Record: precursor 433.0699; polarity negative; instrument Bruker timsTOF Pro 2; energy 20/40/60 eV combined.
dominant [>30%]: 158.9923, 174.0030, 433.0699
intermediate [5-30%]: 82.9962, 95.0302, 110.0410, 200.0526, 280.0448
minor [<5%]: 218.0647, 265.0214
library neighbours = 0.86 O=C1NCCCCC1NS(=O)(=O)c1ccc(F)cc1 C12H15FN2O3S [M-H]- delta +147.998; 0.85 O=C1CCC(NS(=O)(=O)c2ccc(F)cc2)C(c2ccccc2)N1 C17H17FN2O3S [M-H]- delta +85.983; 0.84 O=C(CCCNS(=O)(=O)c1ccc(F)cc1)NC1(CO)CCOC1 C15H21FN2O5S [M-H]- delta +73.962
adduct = [M-H]-
formula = C20H19FN2O4S2
smiles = c1csc(CNC(=O)CN(c2ccccc2OC)S(=O)(=O)c2ccc(F)cc2)c1
